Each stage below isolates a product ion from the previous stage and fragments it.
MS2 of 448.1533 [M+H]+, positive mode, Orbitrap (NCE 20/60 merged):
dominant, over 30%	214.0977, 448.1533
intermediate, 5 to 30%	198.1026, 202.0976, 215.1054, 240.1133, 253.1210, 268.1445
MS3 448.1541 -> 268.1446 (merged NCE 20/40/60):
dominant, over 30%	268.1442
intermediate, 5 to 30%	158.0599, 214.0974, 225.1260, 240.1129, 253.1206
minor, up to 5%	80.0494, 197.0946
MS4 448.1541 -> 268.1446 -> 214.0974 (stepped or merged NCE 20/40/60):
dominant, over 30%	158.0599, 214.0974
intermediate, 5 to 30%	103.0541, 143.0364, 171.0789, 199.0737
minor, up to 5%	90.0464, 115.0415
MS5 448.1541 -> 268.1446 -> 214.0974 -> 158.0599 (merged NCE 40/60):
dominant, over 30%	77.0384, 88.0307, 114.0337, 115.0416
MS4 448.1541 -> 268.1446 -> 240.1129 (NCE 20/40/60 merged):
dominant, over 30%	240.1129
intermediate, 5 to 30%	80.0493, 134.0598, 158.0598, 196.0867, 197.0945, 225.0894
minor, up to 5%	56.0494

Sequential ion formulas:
C24H23ClN5O2+ -(C8H5ClN2O)-> C16H18N3O+ -(C4H6)-> C12H12N3O+ -(C2H4N2)-> C10H8NO+
C24H23ClN5O2+ -(C8H5ClN2O)-> C16H18N3O+ -(C2H4)-> C14H14N3O+
{"formula": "C24H22ClN5O2", "smiles": "COc1ccc(-c2cc(N3CCC(C(=O)Nc4cc(Cl)ccc4C#N)CC3)ncn2)cc1"}
